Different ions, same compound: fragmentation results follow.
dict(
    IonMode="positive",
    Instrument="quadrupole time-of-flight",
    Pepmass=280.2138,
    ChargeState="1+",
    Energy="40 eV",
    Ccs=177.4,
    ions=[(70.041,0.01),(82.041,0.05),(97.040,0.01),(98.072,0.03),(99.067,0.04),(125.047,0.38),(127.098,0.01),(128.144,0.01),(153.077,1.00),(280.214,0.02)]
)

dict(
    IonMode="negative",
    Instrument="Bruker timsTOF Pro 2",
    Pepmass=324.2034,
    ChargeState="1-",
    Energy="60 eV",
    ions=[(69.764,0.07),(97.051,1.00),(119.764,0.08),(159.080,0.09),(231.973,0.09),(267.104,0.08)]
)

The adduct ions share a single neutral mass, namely 279.2065 from 280.2138 as [M+H]+, 279.2052 from 324.2034 as [M+HCOO]-.
FORMULA: C14H25N5O
FRAGMENTS: from the [M+HCOO]- precursor, 97.051 C3H5N4-
SMILES: CCn1nncc1CNC(=O)NC1CC1CC(C)(C)C
